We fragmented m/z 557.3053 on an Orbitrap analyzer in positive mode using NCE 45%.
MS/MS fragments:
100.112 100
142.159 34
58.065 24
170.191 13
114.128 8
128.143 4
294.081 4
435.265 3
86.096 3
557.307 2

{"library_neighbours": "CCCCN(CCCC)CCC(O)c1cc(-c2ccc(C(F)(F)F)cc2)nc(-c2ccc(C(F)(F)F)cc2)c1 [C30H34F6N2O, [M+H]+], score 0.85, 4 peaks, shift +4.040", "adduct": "[M+H]+", "candidate_formulas": "C31H44N2O5S (+1.7 ppm), C29H38F6N4 (-3.7 ppm), C23H46ClF5N4OS (-3.7 ppm), C26H44F4N2O4S (+4.0 ppm); 135 CHNOPSFCl formulas within 5 ppm", "formula": "C31H44N2O5S", "smiles": "CCCCc1oc2ccc(NS(C)(=O)=O)cc2c1C(=O)c1ccc(OCCCN(CCCC)CCCC)cc1", "name": "Dronedarone"}
